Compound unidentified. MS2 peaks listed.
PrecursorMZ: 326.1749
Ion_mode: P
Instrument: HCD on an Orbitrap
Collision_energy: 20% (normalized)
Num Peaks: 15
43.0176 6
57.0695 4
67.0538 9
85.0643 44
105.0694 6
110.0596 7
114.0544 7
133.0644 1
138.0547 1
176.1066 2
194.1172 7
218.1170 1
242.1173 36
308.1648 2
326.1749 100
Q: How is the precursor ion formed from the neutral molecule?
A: [M+H]+
Q: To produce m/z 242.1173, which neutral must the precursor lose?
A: C5H8O
Q: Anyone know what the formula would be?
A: C20H23NO3
Q: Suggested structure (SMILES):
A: O=C(CCc1ccccc1)Nc1ccc(OCC2CCCO2)cc1
Q: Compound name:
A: N-[4-(oxolan-2-ylmethoxy)phenyl]-3-phenylpropanamide
